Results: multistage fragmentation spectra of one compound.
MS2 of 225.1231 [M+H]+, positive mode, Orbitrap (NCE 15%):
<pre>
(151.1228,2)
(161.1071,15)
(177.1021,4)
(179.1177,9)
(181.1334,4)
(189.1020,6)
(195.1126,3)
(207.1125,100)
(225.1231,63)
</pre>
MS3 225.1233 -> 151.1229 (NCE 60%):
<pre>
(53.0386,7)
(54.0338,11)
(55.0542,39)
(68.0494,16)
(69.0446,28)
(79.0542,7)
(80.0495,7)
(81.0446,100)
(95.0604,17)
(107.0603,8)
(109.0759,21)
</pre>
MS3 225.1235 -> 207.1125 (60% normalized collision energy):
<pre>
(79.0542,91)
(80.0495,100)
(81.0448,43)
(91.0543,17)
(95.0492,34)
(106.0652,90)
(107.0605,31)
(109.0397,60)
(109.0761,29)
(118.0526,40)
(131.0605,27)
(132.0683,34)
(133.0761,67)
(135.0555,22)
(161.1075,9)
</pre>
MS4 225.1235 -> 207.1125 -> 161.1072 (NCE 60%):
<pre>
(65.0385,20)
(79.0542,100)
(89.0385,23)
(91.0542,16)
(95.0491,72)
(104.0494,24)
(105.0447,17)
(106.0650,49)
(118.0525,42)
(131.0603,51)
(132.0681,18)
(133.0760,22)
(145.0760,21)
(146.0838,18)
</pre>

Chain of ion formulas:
C11H17N2O3+ -(C2H2O3)-> C9H15N2+
C11H17N2O3+ -(H2O)-> C11H15N2O2+ -(CH2O2)-> C10H13N2+
{"formula": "C11H16N2O3", "smiles": "c1(C2CCOCC2)nn(CC)cc1C(=O)O"}
